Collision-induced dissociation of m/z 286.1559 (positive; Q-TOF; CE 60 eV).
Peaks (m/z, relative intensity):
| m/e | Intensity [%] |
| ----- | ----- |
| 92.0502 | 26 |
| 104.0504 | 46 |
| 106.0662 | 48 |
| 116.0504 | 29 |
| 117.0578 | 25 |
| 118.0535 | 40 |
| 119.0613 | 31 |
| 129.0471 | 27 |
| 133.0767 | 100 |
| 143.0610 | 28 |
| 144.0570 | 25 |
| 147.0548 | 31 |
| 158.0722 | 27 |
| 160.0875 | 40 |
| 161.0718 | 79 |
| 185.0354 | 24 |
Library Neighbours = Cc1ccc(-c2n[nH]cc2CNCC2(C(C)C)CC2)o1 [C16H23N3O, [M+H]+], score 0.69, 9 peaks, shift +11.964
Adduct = [M+H]+
Neutral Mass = 285.1477
Candidate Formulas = C10H25Cl2N5 (-0.3 ppm), C16H19N3O2 (+3.1 ppm), C13H23N3O2S (-8.7 ppm); 20 CHNOPSFCl formulas within 10 ppm
Formula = C16H19N3O2
Fragments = 160.0875 C9H10N3+; 133.0767 C8H9N2+; 129.0471 C8H5N2+; 119.0613 C7H7N2+; 118.0535 C7H6N2+
Name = 4-(1,3-dioxaindan-5-yl)-5-cyclopentyl-2-methyl-2,3-dihydro-1H-pyrazol-3-imine
Smiles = Cn1[nH]c(C2CCCC2)c(-c2ccc3c(c2)OCO3)c1=N
